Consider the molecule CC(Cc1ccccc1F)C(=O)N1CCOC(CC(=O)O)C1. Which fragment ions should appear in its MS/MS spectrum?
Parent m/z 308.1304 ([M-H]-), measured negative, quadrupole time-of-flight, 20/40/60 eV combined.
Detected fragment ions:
| mass/charge | relative abundance [%] | ion |
| ---: | ---: | ---: |
| 107.0496 | 31 | C7H7O- |
| 133.0654 | 34 | C9H9O- |
| 144.0649 | 4 | C6H10NO3- |
| 160.0763 | 5 | C10H10NO- |
| 161.0606 | 100 |  |
| 181.0667 | 85 |  |
| 262.1081 | 16 | C14H16NO4- |
| 308.1303 | 63 | C16H19FNO4- |
Ion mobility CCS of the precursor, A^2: 181.3
